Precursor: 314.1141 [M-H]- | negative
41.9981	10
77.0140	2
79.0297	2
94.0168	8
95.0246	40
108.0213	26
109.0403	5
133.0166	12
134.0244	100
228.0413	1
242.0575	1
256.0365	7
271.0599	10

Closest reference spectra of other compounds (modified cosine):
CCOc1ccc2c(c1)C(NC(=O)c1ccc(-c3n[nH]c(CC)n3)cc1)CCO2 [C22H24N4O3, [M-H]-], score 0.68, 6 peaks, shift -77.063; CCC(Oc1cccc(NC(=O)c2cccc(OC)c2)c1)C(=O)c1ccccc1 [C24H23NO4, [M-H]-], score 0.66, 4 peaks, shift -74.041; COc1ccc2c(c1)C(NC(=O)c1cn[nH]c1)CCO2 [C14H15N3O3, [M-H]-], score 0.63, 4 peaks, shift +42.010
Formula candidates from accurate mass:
C16H17N3O4 (-1.7 ppm), C11H17F4N3O3 (+2.5 ppm), C16H23ClFNS (-3.2 ppm), C9H22FN5O2S2 (+4.7 ppm); 21 CHNOPSFCl formulas within 5 ppm
Identify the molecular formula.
C16H17N3O4
Give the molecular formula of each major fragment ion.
271.0599 C13H9N3O4-; 95.0246 C4H3N2O-; 41.9981 CNO-
What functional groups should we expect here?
amide, methoxy, benzene ring, pyrimidine
Annotation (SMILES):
COc1ccc2c(c1)C(NC(=O)c1cnc(OC)nc1)CCO2
Which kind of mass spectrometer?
Orbitrap ID-X
Energy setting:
NCE 60
